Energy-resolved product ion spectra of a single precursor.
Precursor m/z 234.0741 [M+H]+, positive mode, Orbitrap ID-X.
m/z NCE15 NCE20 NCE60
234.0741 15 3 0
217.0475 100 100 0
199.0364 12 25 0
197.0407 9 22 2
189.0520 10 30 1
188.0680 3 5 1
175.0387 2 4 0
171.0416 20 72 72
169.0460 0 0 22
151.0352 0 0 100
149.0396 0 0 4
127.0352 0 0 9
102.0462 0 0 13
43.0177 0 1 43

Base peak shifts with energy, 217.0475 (C10H8F3O2+) first, then 151.0352 (C9H5F2+) at the top of the ramp.
{"fragments": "217.0475 C10H8F3O2+, 199.0364 C10H6F3O+, 197.0407 C10H7F2O2+, 189.0520 C9H8F3O+, 171.0416 C9H6F3+, 169.0460 C9H7F2O+, 151.0352 C9H5F2+, 102.0462 C8H6+", "formula": "C10H10F3NO2", "smiles": "CC(N)(C(=O)O)c1cccc(C(F)(F)F)c1"}
